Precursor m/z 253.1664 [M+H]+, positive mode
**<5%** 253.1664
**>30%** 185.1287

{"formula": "C12H20N4O2", "fragments": "185.1287 C9H17N2O2+", "smiles": "O=C(NCCn1ccnc1)N1CCCC(CO)C1", "instrument": "Orbitrap ID-X", "collision_energy": "NCE 20%"}
